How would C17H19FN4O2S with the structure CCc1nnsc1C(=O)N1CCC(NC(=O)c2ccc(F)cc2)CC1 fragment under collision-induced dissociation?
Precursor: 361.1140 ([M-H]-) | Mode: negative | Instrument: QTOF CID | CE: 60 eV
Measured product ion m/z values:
mass=164.052, height=38 <C9H7FNO-> / mass=137.045, height=2 / mass=137.041, height=14 <C8H6FO-> / mass=96.047, height=3 / mass=95.030, height=100 <C6H4F-> / mass=85.012, height=9
CCS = 188.5
